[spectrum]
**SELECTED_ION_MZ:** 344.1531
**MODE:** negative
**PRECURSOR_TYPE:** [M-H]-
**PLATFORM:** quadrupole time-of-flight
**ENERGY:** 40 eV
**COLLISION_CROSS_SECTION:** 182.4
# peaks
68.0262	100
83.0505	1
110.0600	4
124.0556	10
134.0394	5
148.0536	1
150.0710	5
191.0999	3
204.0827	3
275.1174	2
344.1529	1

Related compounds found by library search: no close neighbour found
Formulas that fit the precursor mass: C17H20FN5O2 (+0.8 ppm), C9H25ClFN9S (-6.5 ppm), C17H25F2NO2S (+8.6 ppm), C14H30ClFNO3P (-9.3 ppm); 48 CHNOPSFCl formulas within 10 ppm
What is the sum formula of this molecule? C17H20FN5O2
Q: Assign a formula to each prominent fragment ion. 191.0999 C11H12FN2-, 150.0710 C9H9FN-, 134.0394 C8H5FN-, 124.0556 C7H7FN-, 110.0600 C6H8NO-, 68.0262 C2H2N3-
Putative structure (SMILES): Cc1cc(F)ccc1N1CCCC(NC(=O)CCn2cncn2)C1=O
